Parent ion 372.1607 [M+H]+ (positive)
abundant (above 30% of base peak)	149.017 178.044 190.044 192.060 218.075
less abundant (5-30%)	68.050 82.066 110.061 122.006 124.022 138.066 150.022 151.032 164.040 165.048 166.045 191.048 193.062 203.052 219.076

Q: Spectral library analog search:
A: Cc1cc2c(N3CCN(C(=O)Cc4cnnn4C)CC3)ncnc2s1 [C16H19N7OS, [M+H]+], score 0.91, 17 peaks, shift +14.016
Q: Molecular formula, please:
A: C17H21N7OS
Q: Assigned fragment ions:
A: 218.075 C11H12N3S+; 192.060 C9H10N3S+; 149.017 C7H5N2S+
Q: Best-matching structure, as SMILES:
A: c12cc(C)sc1ncnc2N1CCN(C(=O)CCc2cn(C)nn2)CC1
Q: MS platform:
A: Bruker timsTOF Pro 2
Q: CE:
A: 60 eV
Q: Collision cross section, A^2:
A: 177.0
